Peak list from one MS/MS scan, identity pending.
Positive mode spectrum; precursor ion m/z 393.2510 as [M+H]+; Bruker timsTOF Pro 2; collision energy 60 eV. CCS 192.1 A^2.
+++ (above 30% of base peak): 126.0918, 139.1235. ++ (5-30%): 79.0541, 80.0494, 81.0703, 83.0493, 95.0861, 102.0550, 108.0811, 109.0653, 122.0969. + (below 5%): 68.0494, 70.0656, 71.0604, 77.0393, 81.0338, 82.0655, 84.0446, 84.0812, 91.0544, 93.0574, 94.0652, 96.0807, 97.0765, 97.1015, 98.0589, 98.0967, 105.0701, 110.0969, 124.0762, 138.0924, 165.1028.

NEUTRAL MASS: 392.2424
PRECURSOR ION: C20H33N4O4+
FRAGMENTS: 139.1235 C8H15N2+, 126.0918 C7H12NO+, 108.0811 C7H10N+
DIAGNOSTIC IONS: 84.0812 = tetrahydropyridinium (piperidine type)
FORMULA: C20H32N4O4
RDBE: 7
GROUPS: amide; carbamate; piperidine
SMILES: c1(C2CCCCCC2)noc(CC2CCCN(C(=O)CNC(=O)OCC)C2)n1
